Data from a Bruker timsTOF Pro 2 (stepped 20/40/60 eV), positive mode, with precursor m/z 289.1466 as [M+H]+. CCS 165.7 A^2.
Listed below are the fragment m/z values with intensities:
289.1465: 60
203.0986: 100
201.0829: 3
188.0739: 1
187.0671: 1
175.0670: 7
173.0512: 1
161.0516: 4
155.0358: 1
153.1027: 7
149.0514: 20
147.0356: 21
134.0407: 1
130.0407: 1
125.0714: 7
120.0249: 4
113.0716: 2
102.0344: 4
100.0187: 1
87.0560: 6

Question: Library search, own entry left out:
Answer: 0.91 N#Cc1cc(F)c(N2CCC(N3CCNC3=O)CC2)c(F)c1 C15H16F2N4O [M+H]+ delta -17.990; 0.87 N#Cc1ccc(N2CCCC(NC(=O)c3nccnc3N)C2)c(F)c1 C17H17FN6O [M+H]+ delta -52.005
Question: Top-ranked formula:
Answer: C15H17FN4O
Question: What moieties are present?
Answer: aniline nitrogen; nitrile; urea; benzene ring; piperidine; aryl fluoride
Question: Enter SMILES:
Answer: N#Cc1ccc(N2CCC(N3CCNC3=O)CC2)c(F)c1
